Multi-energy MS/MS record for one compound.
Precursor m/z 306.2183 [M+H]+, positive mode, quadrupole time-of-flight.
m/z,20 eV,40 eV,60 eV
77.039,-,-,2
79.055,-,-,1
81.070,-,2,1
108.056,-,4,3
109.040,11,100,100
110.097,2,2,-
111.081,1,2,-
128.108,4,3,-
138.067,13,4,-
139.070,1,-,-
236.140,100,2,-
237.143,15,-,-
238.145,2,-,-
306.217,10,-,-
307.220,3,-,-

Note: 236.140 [C12H18N3O2+] is the top peak at low CE, replaced by 109.040 [C5H5N2O+] once the energy is high.
- What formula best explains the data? C17H27N3O2
- Connectivity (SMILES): O1CCC(C2CN(C(=O)c3cc(C)nn3C(CC)CC)C2)C1
